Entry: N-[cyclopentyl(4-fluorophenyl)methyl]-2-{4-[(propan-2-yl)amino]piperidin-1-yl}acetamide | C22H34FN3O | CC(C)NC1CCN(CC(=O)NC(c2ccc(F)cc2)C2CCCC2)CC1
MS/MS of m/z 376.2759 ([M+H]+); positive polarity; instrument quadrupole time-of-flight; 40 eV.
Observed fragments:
#m/z (Th)  Abundance  label
81.0700  4  C6H9+
96.0812  10  C6H10N+
98.0968  2  C6H12N+
109.0450  100  C7H6F+
112.1125  8  C7H14N+
135.0611  5  C9H8F+
141.1027  9  C7H13N2O+
177.1079  24  C12H14F+
